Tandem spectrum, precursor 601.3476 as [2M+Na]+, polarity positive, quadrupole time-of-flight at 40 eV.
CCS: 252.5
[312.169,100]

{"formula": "C16H23N3O2"}
